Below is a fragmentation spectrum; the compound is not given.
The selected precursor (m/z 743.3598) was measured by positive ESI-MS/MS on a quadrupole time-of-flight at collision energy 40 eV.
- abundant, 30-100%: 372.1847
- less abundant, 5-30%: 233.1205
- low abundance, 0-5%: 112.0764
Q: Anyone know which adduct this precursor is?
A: [2M+H]+
Q: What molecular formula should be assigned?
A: C19H22FN5O2
Q: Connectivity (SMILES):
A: O=C(C1CC2OCCC2N1)N1CCn2c(Cc3cccc(F)c3)nnc2C1
